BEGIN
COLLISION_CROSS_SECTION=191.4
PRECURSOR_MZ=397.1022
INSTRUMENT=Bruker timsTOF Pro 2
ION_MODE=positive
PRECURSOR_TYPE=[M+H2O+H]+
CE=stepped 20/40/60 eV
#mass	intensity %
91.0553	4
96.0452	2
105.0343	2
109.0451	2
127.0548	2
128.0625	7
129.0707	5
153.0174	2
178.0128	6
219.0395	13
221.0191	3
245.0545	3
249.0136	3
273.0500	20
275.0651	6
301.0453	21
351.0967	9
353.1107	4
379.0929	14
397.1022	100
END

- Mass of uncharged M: 378.0838
- Which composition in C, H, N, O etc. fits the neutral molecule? C21H15FN2O2S
- Ring/double-bond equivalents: 15
- Structural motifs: benzene ring, thiazole, pyrimidine, aryl fluoride
- Best-matching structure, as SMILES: Cc1c(Cc2ccccc2)c(=O)nc2sc(=Cc3ccc(F)cc3)c(=O)n12
